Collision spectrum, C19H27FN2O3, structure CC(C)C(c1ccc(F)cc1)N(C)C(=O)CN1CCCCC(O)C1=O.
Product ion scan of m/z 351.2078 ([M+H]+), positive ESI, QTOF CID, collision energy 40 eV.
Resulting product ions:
Abundant: [106.030 109.046 151.091 182.135 218.081 253.150]
Less abundant: [71.050 92.049]
CCS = 194.6
